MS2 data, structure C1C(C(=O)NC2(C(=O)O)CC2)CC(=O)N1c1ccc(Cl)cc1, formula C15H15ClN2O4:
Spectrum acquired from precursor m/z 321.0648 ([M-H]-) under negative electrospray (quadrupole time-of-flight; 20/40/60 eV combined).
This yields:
m/z	Abundance [%]	ion
94.030	9	C5H4NO-
100.040	16	C4H6NO2-
109.017	20
110.024	11	C5H4NO2-
110.061	16	C6H8NO-
122.062	7	C7H8NO-
126.012	25	C6H5ClN-
138.056	100	C7H8NO2-
150.055	18	C8H8NO2-
182.046	45	C8H8NO4-
194.046	73	C9H8NO4-
321.064	72	C15H14ClN2O4-
CCS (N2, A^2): 185.7
